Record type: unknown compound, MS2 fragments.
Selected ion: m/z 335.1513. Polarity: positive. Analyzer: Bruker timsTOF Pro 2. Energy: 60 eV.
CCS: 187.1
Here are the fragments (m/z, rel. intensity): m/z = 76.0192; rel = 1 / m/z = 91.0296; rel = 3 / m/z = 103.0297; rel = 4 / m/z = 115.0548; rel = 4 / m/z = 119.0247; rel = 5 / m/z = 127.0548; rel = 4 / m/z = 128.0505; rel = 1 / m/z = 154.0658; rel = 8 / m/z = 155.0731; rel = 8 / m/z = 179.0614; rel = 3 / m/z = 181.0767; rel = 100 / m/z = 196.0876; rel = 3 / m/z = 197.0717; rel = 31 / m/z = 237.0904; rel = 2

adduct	[M+H]+
neutral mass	334.1430
fragments	197.0717 C12H9N2O+; 155.0731 C11H9N+; 154.0658 C11H8N+
formula	C19H18N4O2
rdbe	13
groups	lactam, benzene ring, pyridine
smiles	n1c(-c2ccc(-c3ccccc3)nc2)noc1C1(C)CCNC(=O)C1
